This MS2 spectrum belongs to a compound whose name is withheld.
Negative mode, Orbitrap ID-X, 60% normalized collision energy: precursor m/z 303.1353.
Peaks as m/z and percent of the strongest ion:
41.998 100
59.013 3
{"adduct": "[M-H]-", "formula": "C16H20N2O4", "smiles": "COCC(C)(CC(=O)O)NC(=O)c1cccc2c1ccn2C"}
